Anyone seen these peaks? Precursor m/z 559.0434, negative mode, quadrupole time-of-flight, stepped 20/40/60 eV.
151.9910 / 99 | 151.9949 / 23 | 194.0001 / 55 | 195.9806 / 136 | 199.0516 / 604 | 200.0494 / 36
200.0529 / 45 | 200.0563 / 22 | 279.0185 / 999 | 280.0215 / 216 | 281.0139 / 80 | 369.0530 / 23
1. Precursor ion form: [2M-H]-
2. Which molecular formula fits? C12H9ClN2O4
3. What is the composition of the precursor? C24H17Cl2N4O8-
4. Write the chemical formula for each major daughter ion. 279.0185 C12H8ClN2O4-; 199.0516 C11H7N2O2-; 195.9806 C8H3ClNO3-
5. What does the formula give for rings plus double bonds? 9
6. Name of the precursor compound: 2-chloro-5-(3-methyl-1,2-oxazole-5-amido)benzoic acid
7. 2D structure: N(C(=O)c1cc(C)no1)c1ccc(Cl)c(C(=O)O)c1
